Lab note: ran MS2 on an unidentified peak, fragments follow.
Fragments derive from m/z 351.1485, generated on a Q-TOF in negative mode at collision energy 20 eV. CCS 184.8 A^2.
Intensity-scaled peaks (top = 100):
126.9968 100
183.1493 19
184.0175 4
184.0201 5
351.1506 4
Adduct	[M-H]-
Formula	C18H25ClN2O3
Groups	amide, benzene ring, piperidine, aryl chloride
Smiles	CC(C)CNC(=O)C1CCCN(C(=O)COc2ccc(Cl)cc2)C1
